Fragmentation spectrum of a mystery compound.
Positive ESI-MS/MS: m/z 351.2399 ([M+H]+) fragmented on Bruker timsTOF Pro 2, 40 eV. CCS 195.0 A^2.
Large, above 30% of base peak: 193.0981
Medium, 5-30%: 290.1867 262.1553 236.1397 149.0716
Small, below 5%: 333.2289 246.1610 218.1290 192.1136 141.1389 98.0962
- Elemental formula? C18H30N4O3
- Structure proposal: CC1Cc2c(C(=O)N3CCN(CC(C)(C)O)CC3)nn(C)c2C(C)O1
